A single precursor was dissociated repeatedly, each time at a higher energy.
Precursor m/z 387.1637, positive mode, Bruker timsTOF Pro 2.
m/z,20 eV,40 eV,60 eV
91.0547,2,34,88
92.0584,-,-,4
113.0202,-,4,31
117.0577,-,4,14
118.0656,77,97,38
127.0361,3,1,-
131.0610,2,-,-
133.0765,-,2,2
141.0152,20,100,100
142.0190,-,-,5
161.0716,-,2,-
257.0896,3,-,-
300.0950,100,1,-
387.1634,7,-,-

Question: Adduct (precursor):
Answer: [M+H]+
Question: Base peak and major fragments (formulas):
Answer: 300.0950 C16H12F2N3O+, 118.0656 C8H8N+, 113.0202 C6H3F2+, 91.0547 C7H7+
Question: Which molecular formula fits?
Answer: C20H20F2N4O2
Question: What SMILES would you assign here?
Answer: Fc1ccc(-c2nc(CNc3ccccc3CN3CCOCC3)no2)c(F)c1
